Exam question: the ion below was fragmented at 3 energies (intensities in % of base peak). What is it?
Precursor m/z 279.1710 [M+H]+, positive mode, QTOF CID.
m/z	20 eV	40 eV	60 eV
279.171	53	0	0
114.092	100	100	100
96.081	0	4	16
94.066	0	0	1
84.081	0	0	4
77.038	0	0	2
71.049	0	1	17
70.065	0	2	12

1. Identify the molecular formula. C15H22N2O3
2. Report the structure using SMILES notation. COc1ccccc1NC(=O)CCN1CCC(O)CC1
